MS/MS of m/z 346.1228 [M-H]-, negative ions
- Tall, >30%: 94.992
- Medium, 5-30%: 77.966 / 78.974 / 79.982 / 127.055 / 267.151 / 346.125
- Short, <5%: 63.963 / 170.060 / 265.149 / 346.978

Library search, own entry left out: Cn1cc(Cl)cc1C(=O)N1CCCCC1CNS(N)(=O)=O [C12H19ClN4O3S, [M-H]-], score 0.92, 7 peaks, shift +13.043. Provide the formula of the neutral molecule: C17H21N3O3S. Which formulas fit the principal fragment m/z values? 267.151 C17H19N2O-; 127.055 C10H7-; 94.992 H3N2O2S-; 79.982 H2NO2S-; 78.974 HNO2S-; 77.966 NO2S-. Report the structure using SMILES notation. NS(=O)(=O)NCC1CCCN(C(=O)c2cccc3ccccc23)C1. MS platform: Bruker timsTOF Pro 2. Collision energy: 40 eV. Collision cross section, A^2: 183.1.
